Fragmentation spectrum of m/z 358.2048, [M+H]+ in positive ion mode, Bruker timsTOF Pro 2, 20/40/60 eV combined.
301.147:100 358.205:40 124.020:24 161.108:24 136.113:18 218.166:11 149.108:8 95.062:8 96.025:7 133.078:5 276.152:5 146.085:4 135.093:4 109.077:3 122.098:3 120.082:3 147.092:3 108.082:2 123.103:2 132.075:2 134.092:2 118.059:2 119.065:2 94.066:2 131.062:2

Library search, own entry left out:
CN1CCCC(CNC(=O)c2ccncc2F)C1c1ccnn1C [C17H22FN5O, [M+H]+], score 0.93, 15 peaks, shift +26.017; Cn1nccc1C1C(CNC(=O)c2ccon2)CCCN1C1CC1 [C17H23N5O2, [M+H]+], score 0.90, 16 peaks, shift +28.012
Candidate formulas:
C19H24FN5O (+2.9 ppm), C14H33ClN3O3P (+7.6 ppm), C12H29FN5O4P (+9.5 ppm); 38 CHNOPSFCl formulas within 10 ppm
From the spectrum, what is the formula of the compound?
C19H24FN5O
Annotated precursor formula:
C19H25FN5O+
Major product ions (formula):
301.147 C16H18FN4O+; 276.152 C15H19FN3O+; 124.020 C6H3FNO+; 96.025 C5H3FN+
Name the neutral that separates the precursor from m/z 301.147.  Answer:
C3H7N
DBE:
10
Proposed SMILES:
Cn1nccc1C1C(CNC(=O)c2ccncc2F)CCCN1C1CC1
